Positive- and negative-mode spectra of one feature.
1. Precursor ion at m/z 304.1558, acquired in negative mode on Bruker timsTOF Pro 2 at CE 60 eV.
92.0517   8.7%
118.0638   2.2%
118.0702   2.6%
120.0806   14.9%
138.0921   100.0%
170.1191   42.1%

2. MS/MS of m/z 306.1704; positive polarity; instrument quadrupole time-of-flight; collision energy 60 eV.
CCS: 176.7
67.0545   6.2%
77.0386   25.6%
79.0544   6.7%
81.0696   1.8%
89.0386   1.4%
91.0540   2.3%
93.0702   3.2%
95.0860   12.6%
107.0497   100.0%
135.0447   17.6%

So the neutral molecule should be 305.1631 from 304.1558 as [M-H]-, 305.1631 from 306.1704 as [M+H]+.
- Suggest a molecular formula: C17H23NO4
- Major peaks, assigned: from the [M-H]- precursor, 170.1191 C9H16NO2-, 138.0921 C8H12NO-, 120.0806 C8H10N-, 92.0517 C6H6N-
- Proposed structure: COC(C(=O)NCc1ccc(C(=O)O)cc1)C1CCCCC1
